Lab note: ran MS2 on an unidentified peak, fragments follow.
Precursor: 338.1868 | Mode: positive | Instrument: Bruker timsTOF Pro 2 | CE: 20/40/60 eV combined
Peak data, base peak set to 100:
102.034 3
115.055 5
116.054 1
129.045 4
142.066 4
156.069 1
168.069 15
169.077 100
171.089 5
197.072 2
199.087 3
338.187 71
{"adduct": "[M+H]+", "formula": "C20H23N3O2", "rdbe": "11", "groups": "amide; benzene ring; pyrrolidine", "smiles": "O=C(c1nc2ccccc2nc1C1CC1)N1CCC(C2CCOC2)C1", "name": "2-cyclopropyl-3-[3-(oxolan-3-yl)pyrrolidine-1-carbonyl]quinoxaline"}
